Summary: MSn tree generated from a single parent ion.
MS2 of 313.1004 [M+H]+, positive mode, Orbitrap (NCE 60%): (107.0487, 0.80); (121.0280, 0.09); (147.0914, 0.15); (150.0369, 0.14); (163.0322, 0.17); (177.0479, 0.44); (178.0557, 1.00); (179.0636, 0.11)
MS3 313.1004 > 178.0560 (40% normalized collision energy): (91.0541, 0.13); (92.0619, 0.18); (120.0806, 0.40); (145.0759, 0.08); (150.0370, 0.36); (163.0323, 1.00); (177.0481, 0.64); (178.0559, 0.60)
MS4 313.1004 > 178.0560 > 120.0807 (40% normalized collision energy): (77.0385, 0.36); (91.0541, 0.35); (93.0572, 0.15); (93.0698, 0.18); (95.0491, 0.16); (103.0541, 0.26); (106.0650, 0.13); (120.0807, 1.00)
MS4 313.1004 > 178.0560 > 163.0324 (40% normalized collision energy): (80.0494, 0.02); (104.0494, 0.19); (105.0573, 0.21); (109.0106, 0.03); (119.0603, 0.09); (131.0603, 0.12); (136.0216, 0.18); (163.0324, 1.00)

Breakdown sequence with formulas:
C17H17N2O2S+ -(C8H7O2)-> C9H10N2S+ -(CH3)-> C8H7N2S+
1. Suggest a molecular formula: C17H16N2O2S
2. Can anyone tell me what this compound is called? 2-[(5,6-dimethyl-1H-benzimidazol-2-yl)sulfanyl]-1-(4-hydroxyphenyl)ethanone
3. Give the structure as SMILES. Cc1cc2nc(SCC(=O)c3ccc(O)cc3)[nH]c2cc1C
